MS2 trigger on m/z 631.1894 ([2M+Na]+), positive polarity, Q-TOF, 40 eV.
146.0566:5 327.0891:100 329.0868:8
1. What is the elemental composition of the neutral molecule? C14H16N4O2S
